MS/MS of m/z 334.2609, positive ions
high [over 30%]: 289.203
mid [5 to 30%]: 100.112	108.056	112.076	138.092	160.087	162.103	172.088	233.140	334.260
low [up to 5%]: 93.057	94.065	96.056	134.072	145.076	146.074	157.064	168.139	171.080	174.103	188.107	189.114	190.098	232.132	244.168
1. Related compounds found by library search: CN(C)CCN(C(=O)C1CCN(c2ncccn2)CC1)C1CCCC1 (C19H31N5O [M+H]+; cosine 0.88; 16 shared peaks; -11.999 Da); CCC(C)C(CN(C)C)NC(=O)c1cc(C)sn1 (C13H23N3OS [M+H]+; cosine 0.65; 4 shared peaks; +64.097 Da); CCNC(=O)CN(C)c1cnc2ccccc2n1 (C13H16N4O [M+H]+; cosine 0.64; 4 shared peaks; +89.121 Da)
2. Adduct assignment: [M+H]+
3. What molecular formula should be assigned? C18H31N5O
4. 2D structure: C1CN(c2ncccn2)CCC1C(=O)N(CCN(C)C)CC(C)C
5. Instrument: Bruker timsTOF Pro 2
6. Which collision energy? stepped 20/40/60 eV
7. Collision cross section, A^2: 189.9
